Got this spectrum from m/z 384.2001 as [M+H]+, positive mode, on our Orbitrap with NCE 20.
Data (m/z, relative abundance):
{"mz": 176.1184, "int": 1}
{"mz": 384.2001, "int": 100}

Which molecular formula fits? C18H24F3N5O. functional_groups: lactam; tertiary amine; piperazine; pyrimidine; trifluoromethyl. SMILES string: Cc1cc(N2CCN(C3CCN(CC(F)(F)F)C3=O)CC2)nc(C2CC2)n1. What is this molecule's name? 3-[4-(2-cyclopropyl-6-methylpyrimidin-4-yl)piperazin-1-yl]-1-(2,2,2-trifluoroethyl)pyrrolidin-2-one.
